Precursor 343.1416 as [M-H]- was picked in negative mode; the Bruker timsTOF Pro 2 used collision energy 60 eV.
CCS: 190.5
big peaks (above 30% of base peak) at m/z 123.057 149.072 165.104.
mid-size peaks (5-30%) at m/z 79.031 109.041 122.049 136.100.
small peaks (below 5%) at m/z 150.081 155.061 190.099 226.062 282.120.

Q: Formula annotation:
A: C17H20N4O4
Q: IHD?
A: 10
Q: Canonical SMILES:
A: c1(=O)[nH]c(C(C)(C)C)nc(C)c1C(=O)NCc1cccc([N+](=O)[O-])c1
